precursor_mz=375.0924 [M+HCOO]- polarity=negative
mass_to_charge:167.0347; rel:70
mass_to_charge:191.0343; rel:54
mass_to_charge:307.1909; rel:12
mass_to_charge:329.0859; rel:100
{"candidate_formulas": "C14H18O9 (-2.7 ppm), C10H23ClN4O2S2 (-2.7 ppm), C17H21Cl2FO (-3.5 ppm), C9H20FN4O4PS (+4.6 ppm); 39 CHNOPSFCl formulas within 5 ppm", "formula": "C14H18O9", "fragments": "329.0859 C14H17O9-; 191.0343 C10H7O4-; 167.0347 C8H7O4-", "class": "Carbohydrates and carbohydrate conjugates", "np_class": "Polyketides / Phloroglucinols", "smiles": "CC(=O)c1c(O)cc(OC2OC(CO)C(O)C(O)C2O)cc1O", "name": "Phloracetophenone 4'-O-glucoside", "reported_from": "Rhododendron ferrugineum, Bursera simaruba", "instrument": "Orbitrap ID-X", "collision_energy": "NCE 20"}
